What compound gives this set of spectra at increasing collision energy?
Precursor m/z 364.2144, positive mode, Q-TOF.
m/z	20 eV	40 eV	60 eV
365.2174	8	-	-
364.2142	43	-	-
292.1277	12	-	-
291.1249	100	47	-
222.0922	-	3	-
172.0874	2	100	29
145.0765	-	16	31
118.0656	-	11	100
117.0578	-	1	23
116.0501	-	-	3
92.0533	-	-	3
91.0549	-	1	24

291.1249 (C17H15N4O+) dominates at low energy and 118.0656 (C8H8N+) at high energy.
adduct: [M+H]+
fragments: 291.1249 C17H15N4O+, 172.0874 C10H10N3+, 145.0765 C9H9N2+, 118.0656 C8H8N+, 117.0578 C8H7N+, 91.0549 C7H7+
formula: C21H25N5O
smiles: CCN(CC)C(=O)c1ccc(NCc2ccc(-n3cncn3)c(C)c2)cc1
name: N,N-diethyl-4-({[3-methyl-4-(1H-1,2,4-triazol-1-yl)phenyl]methyl}amino)benzamide
